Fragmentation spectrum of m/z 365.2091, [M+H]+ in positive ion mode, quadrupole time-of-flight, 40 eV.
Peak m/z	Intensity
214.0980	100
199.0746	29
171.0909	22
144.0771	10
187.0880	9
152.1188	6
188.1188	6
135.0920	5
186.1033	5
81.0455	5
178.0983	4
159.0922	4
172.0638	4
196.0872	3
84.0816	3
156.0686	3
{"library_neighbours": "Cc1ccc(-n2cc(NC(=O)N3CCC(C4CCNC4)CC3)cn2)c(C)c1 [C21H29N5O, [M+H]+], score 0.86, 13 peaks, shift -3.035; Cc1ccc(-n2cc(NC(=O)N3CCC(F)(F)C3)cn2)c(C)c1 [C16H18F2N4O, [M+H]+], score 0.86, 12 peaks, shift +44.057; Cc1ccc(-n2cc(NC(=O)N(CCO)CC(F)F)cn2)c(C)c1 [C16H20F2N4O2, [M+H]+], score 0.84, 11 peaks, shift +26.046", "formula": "C20H24N6O", "diagnostic_ions": "84.0816 = tetrahydropyridinium (piperidine type)", "groups": "urea; benzene ring; piperidine; pyrazole", "smiles": "Cc1ccc(-n2cc(NC(=O)N3CCCCC3c3cn[nH]c3)cn2)c(C)c1"}
